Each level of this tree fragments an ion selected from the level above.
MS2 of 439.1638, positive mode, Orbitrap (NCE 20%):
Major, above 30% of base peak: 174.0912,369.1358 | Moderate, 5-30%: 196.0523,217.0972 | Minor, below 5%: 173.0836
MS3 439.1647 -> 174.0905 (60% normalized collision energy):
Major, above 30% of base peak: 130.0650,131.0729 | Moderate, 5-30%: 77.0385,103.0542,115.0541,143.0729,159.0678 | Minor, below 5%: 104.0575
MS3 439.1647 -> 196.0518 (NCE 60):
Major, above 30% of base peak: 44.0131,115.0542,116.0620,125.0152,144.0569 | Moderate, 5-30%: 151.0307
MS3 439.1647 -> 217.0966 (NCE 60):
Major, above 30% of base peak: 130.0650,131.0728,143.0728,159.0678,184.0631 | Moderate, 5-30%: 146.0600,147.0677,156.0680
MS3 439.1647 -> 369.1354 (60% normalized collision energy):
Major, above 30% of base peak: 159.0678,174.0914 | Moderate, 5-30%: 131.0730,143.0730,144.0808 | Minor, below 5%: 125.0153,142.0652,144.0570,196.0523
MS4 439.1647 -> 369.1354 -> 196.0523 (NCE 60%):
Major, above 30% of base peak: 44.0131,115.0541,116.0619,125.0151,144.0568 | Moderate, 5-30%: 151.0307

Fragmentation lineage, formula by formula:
C22H24ClN6O2+ -(C11H12ClN5O)-> C11H12NO+
C22H24ClN6O2+ -(C12H13N5O)-> C10H11ClNO+
{"adduct": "[M+H]+", "formula": "C22H23ClN6O2", "class": "Indoles", "smiles": "COc1ccc2[nH]cc(CCNC(=O)CC(Cn3cnnn3)c3ccc(Cl)cc3)c2c1", "name": "3-(4-chlorophenyl)-N-[2-(5-methoxy-1H-indol-3-yl)ethyl]-4-(1H-tetrazol-1-yl)butanamide"}
